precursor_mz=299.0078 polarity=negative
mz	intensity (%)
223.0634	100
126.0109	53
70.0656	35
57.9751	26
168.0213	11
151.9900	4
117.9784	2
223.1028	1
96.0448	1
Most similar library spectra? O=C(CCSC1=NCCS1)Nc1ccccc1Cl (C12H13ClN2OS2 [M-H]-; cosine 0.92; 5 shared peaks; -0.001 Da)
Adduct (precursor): [M-H]-
What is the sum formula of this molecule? C12H13ClN2OS2
Moieties: amide; thioether; benzene ring; aryl chloride
Which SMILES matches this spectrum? O=C(CCSC1=NCCS1)Nc1ccc(Cl)cc1
Instrument: Orbitrap ID-X
Which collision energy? NCE 30
